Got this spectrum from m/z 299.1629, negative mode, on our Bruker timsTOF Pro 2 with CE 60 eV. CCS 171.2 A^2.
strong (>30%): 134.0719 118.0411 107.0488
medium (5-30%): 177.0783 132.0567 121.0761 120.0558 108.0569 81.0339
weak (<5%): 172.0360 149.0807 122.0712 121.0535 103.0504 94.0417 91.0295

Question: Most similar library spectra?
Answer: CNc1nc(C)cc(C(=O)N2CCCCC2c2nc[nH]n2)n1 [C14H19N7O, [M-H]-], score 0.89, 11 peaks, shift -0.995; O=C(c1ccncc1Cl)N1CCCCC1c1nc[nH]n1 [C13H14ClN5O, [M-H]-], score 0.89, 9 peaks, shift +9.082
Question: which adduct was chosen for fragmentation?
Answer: [M-H]-
Question: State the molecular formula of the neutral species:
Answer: C15H20N6O
Question: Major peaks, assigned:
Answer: 177.0783 C8H9N4O-, 134.0719 C7H8N3-, 132.0567 C7H6N3-, 121.0761 C7H9N2-, 120.0558 C6H6N3-, 118.0411 C6H4N3-, 108.0569 C5H6N3-, 81.0339 C5H5O-
Question: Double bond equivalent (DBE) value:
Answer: 9
Question: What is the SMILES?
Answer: CCc1nnc(C)cc1C(=O)N1CCCCC1c1nc[nH]n1
Question: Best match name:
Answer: 3-ethyl-6-methyl-4-[2-(1H-1,2,4-triazol-3-yl)piperidine-1-carbonyl]pyridazine
